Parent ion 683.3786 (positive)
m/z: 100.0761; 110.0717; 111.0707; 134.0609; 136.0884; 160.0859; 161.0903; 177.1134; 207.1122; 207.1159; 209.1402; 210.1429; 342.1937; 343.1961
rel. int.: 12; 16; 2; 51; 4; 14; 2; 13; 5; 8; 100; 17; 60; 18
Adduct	[2M+H]+
Formula	C18H23N5O2
Fragments	342.1937 C18H24N5O2+; 209.1402 C10H17N4O+; 207.1122 C11H15N2O2+; 177.1134 C9H13N4+; 160.0859 C9H10N3+; 134.0609 C8H8NO+; 110.0717 C5H8N3+; 100.0761 C5H10NO+
Smiles	COC1CC(c2nc(C3CC3)n[nH]2)N(C(=O)Cc2ccc(C)nc2)C1
Instrument	Bruker timsTOF Pro 2
Collision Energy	60 eV
Ccs	258.3
